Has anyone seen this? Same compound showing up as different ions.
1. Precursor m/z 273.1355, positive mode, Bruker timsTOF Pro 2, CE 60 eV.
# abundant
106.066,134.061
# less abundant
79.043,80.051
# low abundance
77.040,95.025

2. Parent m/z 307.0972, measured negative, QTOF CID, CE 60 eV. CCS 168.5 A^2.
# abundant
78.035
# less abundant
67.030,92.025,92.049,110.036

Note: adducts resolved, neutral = 272.1282 from 273.1355 as [M+H]+; 272.1278 from 307.0972 as [M+Cl]-.
{"formula": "C14H16N4O2", "fragments": "from the [M+H]+ precursor, 134.061 C8H8NO+, 106.066 C7H8N+, 80.051 C5H6N+, 79.043 C5H5N+", "smiles": "O=C(NC1CCCOC1c1ccncc1)c1cc[nH]n1"}
